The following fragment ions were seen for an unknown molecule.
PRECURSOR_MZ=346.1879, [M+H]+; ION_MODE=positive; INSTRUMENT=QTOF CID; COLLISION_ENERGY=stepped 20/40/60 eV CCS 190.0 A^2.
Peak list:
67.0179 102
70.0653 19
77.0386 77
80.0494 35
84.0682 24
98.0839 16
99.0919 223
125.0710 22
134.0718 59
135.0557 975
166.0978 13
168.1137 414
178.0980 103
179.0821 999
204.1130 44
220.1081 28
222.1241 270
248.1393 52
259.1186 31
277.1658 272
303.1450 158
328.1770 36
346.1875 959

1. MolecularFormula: C17H23N5O3
2. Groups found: amide; tertiary amine; piperazine; pyrazole
3. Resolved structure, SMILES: CC1Cc2c(C(=O)N3CCN(Cc4ccon4)CC3)n[nH]c2C(C)O1
